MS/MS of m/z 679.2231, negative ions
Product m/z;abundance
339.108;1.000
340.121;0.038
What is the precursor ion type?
[2M-H]-
What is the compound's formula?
C15H15F3N4O2
Which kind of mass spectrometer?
Bruker timsTOF Pro 2
Energy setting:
20 eV
Collision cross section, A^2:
239.2
